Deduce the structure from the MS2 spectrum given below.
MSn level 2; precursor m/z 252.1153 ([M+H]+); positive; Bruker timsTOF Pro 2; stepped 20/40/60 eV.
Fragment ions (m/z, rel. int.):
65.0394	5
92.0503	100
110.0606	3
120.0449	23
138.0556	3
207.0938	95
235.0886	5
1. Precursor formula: C12H15FN3O2+
2. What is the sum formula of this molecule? C12H14FN3O2
3. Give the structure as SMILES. C(N)(=O)C1CC(F)CN1C(=O)c1cccc(C)n1
4. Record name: (2S,4R)-4-fluoro-1-(6-methylpyridine-2-carbonyl)pyrrolidine-2-carboxamide
